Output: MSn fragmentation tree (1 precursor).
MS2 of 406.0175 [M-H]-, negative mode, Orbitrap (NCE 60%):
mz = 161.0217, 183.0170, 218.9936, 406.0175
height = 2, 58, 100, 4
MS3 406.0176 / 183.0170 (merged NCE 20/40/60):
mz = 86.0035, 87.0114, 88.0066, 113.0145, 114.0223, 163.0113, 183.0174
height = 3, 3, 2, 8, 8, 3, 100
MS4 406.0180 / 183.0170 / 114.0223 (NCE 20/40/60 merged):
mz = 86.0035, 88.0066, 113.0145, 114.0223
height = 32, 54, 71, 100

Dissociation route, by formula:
C16H7ClF6N3O-, minus C8H5ClF3NO gives C8H2F3N2-, minus CF3 gives C7H2N2-
{"formula": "C16H8ClF6N3O", "smiles": "O=C(Nc1ccc(C(F)(F)F)cc1)c1cc(Cl)cc2[nH]c(C(F)(F)F)nc12"}
